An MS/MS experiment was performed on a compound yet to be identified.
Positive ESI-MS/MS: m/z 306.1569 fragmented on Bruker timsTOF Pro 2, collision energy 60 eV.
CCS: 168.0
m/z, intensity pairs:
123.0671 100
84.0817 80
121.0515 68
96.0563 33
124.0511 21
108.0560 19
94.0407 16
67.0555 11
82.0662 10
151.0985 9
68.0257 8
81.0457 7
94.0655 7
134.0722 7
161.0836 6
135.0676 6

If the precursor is [M+H]+, then M = 306.1569 - 1.0073 = 305.1496 Da.
Mass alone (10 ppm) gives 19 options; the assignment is C14H19N5O3, error +2.7 ppm, RDBE 8.
Going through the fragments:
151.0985 C7H11N4+, loss of C7H9NO3
134.0722 C7H8N3+, loss of C7H12N2O3
123.0671 C5H7N4+, loss of C9H13NO3
121.0515 C5H5N4+, loss of C9H15NO3
94.0655 C6H8N+, loss of C8H12N4O3
84.0817 C5H10N+, loss of C9H10N4O3; tetrahydropyridinium (piperidine type)
82.0662 C5H8N+, loss of C9H12N4O3
81.0457 C4H5N2+, loss of C10H15N3O3
67.0555 C5H7+, loss of C9H13N5O3
Fragmentation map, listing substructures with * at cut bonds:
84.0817 *C1CCCN(*)C1
82.0662 *C1CCCN(*)C1
81.0457 *c1nc(C)c[nH]1
Verdict: CCOC(=O)N1CCCC(c2nc(-c3nc(C)c[nH]3)no2)C1 (formula C14H19N5O3).
